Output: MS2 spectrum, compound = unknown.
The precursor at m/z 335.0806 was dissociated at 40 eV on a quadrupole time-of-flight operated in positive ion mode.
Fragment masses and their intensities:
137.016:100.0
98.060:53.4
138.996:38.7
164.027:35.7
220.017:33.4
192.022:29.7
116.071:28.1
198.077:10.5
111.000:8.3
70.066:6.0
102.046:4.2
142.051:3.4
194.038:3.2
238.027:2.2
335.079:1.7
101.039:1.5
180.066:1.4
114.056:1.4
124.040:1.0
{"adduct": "[M+H]+", "neutral_mass": "334.0720", "fragments": "220.017 C11H7ClNO2+, 192.022 C10H7ClNO+, 164.027 C9H7ClN+, 116.071 C5H10NO2+, 98.060 C5H8NO+", "diagnostic_ions": "70.066 = pyrrolinium (proline/pyrrolidine immonium)", "formula": "C16H15ClN2O4", "name": "1-{2-[2-(4-chlorophenyl)-1,3-oxazol-4-yl]acetyl}pyrrolidine-3-carboxylic acid", "smiles": "O=C(O)C1CCN(C(=O)Cc2coc(-c3ccc(Cl)cc3)n2)C1"}
